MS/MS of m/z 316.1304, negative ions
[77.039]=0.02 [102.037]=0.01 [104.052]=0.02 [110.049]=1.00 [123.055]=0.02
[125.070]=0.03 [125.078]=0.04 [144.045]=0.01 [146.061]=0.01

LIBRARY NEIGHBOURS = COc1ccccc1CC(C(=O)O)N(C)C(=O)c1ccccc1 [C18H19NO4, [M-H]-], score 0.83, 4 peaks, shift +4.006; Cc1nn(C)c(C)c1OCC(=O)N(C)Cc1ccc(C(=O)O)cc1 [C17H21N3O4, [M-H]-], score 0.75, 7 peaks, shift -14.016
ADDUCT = [M-H]-
NEUTRAL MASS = 317.1376
FORMULA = C16H19N3O4
GROUPS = carboxylic acid, amide, benzene ring, pyrazole
SMILES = Cc1nn(C)c(C)c1OCC(=O)NCc1cccc(C(=O)O)c1
INSTRUMENT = Bruker timsTOF Pro 2
COLLISION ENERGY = 60 eV
CCS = 173.9
